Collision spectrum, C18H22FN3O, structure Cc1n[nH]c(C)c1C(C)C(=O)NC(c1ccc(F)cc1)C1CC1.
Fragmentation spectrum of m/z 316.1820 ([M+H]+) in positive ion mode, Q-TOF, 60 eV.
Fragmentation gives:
w (<5%): 147.061 [C10H8F+] 146.053 [C10H7F+] 83.073
m (5-30%): 134.053 [C9H7F+] 133.045 [C9H6F+] 128.063 83.029 127.055 [C10H7+] 129.069 [C10H9+] 82.065 [C5H8N+]
s (>30%): 109.046 [C7H6F+] 123.092
Ion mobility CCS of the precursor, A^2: 184.1
